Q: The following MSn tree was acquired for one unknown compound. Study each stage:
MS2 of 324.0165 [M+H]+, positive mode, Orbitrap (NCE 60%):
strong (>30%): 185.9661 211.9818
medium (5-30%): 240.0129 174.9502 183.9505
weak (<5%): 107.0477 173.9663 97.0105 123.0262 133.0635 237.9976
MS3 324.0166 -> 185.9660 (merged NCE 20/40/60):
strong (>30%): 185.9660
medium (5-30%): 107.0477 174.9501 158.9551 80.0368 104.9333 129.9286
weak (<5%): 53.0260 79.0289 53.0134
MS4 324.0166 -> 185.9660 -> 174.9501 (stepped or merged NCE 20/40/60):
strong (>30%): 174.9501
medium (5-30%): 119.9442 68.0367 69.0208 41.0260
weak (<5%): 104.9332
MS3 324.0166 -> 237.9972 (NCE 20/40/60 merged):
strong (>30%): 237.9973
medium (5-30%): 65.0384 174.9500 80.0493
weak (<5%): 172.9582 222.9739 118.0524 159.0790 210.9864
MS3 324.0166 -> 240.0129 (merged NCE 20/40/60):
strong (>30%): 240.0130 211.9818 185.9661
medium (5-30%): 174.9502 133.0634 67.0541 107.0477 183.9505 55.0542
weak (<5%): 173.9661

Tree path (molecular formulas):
C13H15BrN3S+ -(C8H10S)-> C5H5BrN3+
C13H15BrN3S+ -(C4H6S)-> C9H9BrN3+
C13H15BrN3S+ -(C4H4S)-> C9H11BrN3+
Which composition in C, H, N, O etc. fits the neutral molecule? C13H14BrN3S. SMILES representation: Brc1cnc(N2CCC(c3ccsc3)CC2)nc1.
